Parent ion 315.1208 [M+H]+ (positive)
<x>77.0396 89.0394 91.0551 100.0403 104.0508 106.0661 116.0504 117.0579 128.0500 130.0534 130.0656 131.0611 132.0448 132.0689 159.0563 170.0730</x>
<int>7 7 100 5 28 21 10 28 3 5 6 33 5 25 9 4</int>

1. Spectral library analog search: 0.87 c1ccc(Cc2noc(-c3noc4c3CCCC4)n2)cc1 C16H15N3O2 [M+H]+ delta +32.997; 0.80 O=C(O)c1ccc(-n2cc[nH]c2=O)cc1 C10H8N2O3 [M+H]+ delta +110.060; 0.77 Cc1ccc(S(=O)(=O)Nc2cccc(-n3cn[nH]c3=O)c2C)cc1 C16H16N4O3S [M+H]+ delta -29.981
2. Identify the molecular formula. C14H14N6O3
3. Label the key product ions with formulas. 159.0563 C9H7N2O+, 132.0689 C8H8N2+, 131.0611 C8H7N2+, 130.0534 C8H6N2+, 91.0551 C7H7+, 89.0394 C7H5+, 77.0396 C6H5+
4. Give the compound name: methyl 2-{2-[(3-benzyl-1,2,4-oxadiazol-5-yl)methyl]-2H-1,2,3,4-tetrazol-5-yl}acetate
5. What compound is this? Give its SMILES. o1nc(Cc2ccccc2)nc1Cn1nnc(CC(=O)OC)n1
6. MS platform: Bruker timsTOF Pro 2
7. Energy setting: 60 eV
8. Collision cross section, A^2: 172.1
